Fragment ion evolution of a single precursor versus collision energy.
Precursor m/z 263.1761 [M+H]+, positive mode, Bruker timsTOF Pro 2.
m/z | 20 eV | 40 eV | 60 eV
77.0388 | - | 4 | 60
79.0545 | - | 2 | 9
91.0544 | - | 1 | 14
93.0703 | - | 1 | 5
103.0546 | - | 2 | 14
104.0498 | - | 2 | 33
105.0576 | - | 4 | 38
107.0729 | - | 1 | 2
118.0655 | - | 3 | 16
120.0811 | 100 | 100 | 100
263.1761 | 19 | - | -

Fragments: 120.0811 C8H10N+, 118.0655 C8H8N+, 105.0576 C7H7N+, 104.0498 C7H6N+, 103.0546 C8H7+, 91.0544 C7H7+, 77.0388 C6H5+
Formula: C15H22N2O2
Smiles: CN(CC(=O)NC1CCC(O)CC1)c1ccccc1
